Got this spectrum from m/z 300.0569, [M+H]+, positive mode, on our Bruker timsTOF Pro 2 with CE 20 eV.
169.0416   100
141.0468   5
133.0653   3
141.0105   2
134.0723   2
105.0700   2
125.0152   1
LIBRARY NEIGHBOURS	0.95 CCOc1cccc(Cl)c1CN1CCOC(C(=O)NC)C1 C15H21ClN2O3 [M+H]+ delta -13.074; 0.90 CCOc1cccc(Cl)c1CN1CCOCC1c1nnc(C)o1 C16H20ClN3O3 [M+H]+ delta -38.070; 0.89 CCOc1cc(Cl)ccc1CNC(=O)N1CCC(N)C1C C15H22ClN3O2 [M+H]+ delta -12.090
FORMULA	C12H14ClN3O2S
SMILES	CCOc1cccc(Cl)c1Cn1cnnc1S(C)=O
NAME	4-[(2-chloro-6-ethoxyphenyl)methyl]-3-methanesulfinyl-4H-1,2,4-triazole
